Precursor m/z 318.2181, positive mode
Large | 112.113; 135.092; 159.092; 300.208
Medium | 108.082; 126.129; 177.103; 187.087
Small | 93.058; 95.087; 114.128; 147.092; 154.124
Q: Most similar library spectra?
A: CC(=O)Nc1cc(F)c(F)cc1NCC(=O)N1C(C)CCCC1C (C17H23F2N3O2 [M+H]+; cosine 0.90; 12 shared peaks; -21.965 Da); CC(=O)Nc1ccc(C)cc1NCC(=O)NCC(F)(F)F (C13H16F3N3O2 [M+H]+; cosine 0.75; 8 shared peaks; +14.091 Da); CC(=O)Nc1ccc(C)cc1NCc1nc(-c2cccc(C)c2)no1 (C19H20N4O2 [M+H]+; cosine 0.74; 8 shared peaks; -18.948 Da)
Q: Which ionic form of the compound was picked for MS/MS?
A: [M+H]+
Q: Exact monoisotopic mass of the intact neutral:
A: 317.2103
Q: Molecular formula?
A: C18H27N3O2
Q: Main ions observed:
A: 300.208 C18H26N3O+, 159.092 C10H11N2+, 135.092 C8H11N2+, 112.113 C7H14N+, 108.082 C7H10N+
Q: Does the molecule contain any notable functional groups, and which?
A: amide, aniline nitrogen, benzene ring, piperidine
Q: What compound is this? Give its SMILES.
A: CC(=O)Nc1ccc(C)cc1NCC(=O)N1C(C)CCCC1C
Q: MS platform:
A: Bruker timsTOF Pro 2
Q: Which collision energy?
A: 40 eV
Q: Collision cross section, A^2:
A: 181.5
